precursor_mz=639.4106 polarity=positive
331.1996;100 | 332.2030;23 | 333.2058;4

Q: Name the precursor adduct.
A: [2M+Na]+
Q: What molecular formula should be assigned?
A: C17H28N2O3
Q: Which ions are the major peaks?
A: 331.1996 C17H28N2NaO3+
Q: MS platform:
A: Bruker timsTOF Pro 2
Q: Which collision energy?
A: stepped 20/40/60 eV
Q: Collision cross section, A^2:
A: 246.8
